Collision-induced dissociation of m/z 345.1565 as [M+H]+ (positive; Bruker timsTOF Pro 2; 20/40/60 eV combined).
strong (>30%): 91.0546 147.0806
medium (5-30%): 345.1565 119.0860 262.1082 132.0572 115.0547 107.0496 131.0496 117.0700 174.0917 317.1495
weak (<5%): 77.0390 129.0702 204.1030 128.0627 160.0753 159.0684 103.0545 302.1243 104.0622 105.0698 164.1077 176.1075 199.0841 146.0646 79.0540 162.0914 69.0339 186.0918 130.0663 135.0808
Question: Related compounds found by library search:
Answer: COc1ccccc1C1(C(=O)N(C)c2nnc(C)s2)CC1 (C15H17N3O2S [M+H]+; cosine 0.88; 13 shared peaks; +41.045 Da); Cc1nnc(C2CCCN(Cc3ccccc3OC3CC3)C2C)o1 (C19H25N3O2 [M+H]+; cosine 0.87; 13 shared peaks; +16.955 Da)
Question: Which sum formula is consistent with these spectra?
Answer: C17H20N4O4
Question: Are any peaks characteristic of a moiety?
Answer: 77.0390 = phenyl
Question: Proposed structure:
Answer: COc1ccccc1C1(NC(=O)c2cn(C3COCC3O)nn2)CC1
